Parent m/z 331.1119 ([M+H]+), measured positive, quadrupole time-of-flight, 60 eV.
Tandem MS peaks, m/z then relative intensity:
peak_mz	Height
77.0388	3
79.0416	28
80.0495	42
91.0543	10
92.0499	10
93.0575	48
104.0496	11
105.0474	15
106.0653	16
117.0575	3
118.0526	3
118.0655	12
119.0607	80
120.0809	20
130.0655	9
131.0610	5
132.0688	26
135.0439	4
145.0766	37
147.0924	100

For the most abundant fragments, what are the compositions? 147.0924 C9H11N2+, 119.0607 C7H7N2+, 93.0575 C6H7N+
The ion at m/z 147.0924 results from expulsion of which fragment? C8H8O3S
Which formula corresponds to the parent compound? C17H18N2O3S
Identify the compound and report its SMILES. c1cc(C2CCCN2S(=O)(=O)c2ccc3c(c2)CCO3)ccn1
